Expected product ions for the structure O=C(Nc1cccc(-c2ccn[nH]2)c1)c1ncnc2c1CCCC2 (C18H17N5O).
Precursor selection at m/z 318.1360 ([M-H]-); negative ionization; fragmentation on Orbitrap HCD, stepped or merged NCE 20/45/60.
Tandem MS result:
mz,intensity,formula
318.135,999,C18H16N5O-
290.140,63,C17H16N5-
184.051,834,C10H6N3O-
141.045,31,C9H5N2-
133.076,59,C8H9N2-
41.998,46,CNO-
